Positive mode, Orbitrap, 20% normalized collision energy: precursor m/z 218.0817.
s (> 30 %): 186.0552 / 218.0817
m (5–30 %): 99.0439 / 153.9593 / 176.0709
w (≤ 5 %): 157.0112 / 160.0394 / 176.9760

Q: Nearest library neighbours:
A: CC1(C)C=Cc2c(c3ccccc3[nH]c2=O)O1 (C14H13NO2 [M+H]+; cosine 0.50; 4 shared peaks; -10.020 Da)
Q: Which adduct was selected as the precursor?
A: [M+H-H2O]+
Q: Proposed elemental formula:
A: C12H13NO4
Q: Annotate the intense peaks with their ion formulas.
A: 186.0552 C11H8NO2+, 176.0709 C10H10NO2+, 99.0439 C5H7O2+
Q: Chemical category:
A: Benzenoids > Phenols > 1-hydroxy-2-unsubstituted benzenoids
Q: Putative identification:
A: 3-(4-HYDROXYPHENYL)-4,5-DIHYDRO-5-ISOXAZOLE-ACETIC ACID METHYL ESTER
Q: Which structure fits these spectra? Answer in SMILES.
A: C1C(c2ccc(O)cc2)=NOC1CC(=O)OC
